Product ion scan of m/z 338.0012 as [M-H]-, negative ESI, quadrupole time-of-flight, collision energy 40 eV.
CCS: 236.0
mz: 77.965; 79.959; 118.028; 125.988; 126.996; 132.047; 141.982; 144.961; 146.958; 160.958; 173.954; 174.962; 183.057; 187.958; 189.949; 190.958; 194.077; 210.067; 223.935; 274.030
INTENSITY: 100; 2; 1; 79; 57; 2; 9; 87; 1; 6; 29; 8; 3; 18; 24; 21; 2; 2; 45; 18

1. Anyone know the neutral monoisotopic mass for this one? 339.0099
2. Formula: C12H15Cl2NO4S
3. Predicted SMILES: CC(C)CC(NS(=O)(=O)c1c(Cl)cccc1Cl)C(=O)O
